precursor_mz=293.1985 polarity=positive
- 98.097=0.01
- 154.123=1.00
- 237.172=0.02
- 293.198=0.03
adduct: [M+H]+
candidate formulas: C14H29ClN2O2 (-1.8 ppm), C15H24N4O2 (+4.4 ppm), C14H28O6 (+9.0 ppm); 12 CHNOPSFCl formulas within 10 ppm
formula: C15H24N4O2
fragments: 154.123 C9H16NO+
smiles: CCC(=O)Nc1cnn(CC2CCCCN2C(=O)CC)c1
name: N-{1-[(1-propanoylpiperidin-2-yl)methyl]-1H-pyrazol-4-yl}propanamide
instrument: Bruker timsTOF Pro 2
collision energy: 20 eV
